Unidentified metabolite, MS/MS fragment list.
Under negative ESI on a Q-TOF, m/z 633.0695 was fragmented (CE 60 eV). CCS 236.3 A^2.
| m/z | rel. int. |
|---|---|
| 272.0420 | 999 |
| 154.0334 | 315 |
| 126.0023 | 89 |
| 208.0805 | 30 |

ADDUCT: [2M-H]-
NEUTRAL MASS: 317.0392
PRECURSOR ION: C24H29N2O10S4-
FRAGMENTS: 272.0420 C11H14NO3S2-, 154.0334 C7H8NOS-, 126.0023 C5H4NOS-
FORMULA: C12H15NO5S2
RDBE: 6
GROUPS: carboxylic acid; amide; thiophene
SMILES: CCN(C(=O)c1ccc(C(=O)O)s1)C1CCS(=O)(=O)C1
